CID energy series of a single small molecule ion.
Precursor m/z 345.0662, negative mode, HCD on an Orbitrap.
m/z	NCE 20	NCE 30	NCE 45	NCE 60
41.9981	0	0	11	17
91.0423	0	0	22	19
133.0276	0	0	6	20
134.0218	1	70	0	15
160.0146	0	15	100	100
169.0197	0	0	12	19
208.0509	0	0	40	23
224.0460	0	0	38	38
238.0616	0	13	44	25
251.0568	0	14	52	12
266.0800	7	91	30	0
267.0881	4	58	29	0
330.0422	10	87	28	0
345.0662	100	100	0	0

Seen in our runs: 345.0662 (C15H13N4O4S-) tops the low-energy scan, 160.0146 (C7H2N3O2-) tops the high-energy scan.
Adduct: [M-H]-
Fragments: 330.0422 C14H10N4O4S-; 267.0881 C14H11N4O2-; 266.0800 C14H10N4O2-; 251.0568 C13H7N4O2-; 238.0616 C13H8N3O2-; 208.0509 C12H6N3O-; 160.0146 C7H2N3O2-; 133.0276 C6H3N3O-
Formula: C15H14N4O4S
Smiles: Cc1noc2ncc(NC(=O)c3cccc(NS(C)(=O)=O)c3)cc12
